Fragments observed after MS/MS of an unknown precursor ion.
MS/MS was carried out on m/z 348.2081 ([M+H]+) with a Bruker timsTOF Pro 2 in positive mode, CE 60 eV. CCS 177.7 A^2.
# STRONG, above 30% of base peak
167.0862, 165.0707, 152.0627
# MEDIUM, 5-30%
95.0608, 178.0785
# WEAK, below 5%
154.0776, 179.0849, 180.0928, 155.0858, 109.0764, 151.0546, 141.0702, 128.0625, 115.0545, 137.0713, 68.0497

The [M+H]+ assignment implies a neutral mass of 348.2081 - 1.0073 = 347.2008 Da.
27 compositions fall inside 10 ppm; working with C22H25N3O (+3.1 ppm; RDBE 12).
Fragment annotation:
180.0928 C14H12+, loss of C8H14N3O
179.0849 C14H11+, loss of C8H15N3O
178.0785 C14H10+, loss of C8H16N3O
167.0862 C13H11+, loss of C9H15N3O
165.0707 C13H9+, loss of C9H17N3O
155.0858 C12H11+, loss of C10H15N3O
154.0776 C12H10+, loss of C10H16N3O
152.0627 C12H8+, loss of C10H18N3O
95.0608 C5H7N2+, loss of C17H19NO
Assign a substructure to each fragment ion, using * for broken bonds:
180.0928 *C(*)Cc1ccc(-c2ccccc2)cc1
179.0849 *C(*)Cc1ccc(-c2ccccc2)cc1
178.0785 *C(*)Cc1ccc(-c2ccccc2)cc1
167.0862 *Cc1ccc(-c2ccccc2)cc1
Record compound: N-(1-{[1,1'-biphenyl]-4-yl}propan-2-yl)-3-(1-methyl-1H-pyrazol-4-yl)propanamide [C22H25N3O] CC(Cc1ccc(-c2ccccc2)cc1)NC(=O)CCc1cnn(C)c1
